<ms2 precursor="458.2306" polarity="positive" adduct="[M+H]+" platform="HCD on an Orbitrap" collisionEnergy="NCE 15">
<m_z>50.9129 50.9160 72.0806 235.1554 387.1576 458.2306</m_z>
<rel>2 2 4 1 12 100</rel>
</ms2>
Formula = C24H32ClN5O2
Class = Piperazines
Groups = amide, alcohol, secondary amine, benzene ring, piperazine, pyrimidine, aryl chloride
Smiles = CC(C)NCC(C(=O)N1CCN(c2ncnc3c2C(C)CC3O)CC1)c1ccc(Cl)cc1
Name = Ipatasertib
